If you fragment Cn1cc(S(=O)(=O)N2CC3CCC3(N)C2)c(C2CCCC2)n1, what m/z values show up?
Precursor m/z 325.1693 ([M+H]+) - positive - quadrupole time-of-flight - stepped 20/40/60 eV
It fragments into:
<71.0606, 337> <94.0654, 394>(C6H8N+) <95.0641, 162> <96.0809, 156>(C6H10N+) <111.0919, 310>(C6H11N2+) <112.0997, 509>(C6H12N2+) <120.0680, 143>(C7H8N2+) <133.0763, 224>(C8H9N2+) <136.0221, 195> <141.0485, 499>(C6H9N2S+) <148.0219, 264> <151.0328, 420>(C7H7N2S+) <151.1234, 332>(C9H15N2+) <153.0484, 335>(C7H9N2S+) <167.0637, 143>(C8H11N2S+) <177.0485, 383> <195.0592, 143>(C9H11N2OS+) <213.0696, 644>(C9H13N2O2S+) <308.1432, 1000>(C15H22N3O2S+) <325.1694, 898>(C15H25N4O2S+)
Collision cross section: 181.8
